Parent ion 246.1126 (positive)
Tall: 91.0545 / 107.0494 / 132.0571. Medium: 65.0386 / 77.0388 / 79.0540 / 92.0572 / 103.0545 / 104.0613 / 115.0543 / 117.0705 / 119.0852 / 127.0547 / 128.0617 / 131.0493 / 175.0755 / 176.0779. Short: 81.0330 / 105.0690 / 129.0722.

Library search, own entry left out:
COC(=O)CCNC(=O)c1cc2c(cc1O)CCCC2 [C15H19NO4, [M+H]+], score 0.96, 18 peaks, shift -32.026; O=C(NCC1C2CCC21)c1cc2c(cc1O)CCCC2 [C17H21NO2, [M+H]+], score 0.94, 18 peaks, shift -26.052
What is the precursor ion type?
[M+H-NH3]+
Best-fit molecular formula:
C14H18N2O3
Molecular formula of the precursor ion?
C14H16NO3+
Fragment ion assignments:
132.0571 C9H8O+; 131.0493 C9H7O+; 107.0494 C7H7O+; 91.0545 C7H7+; 77.0388 C6H5+
Anyone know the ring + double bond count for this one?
7
Give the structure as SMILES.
CN(CC(N)=O)C(=O)c1cc2c(cc1O)CCCC2
MS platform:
Bruker timsTOF Pro 2
Energy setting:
60 eV
Collision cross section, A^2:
156.3
